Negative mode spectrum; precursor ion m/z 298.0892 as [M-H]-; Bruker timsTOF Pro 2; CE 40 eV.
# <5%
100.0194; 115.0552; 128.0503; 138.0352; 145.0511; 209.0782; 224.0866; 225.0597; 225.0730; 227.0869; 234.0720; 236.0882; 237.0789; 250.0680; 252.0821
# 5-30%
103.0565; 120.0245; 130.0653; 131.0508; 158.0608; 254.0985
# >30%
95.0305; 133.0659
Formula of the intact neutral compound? C17H14FNO3
2D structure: O=C(O)c1cccc2c1CCN(C(=O)c1ccc(F)cc1)C2
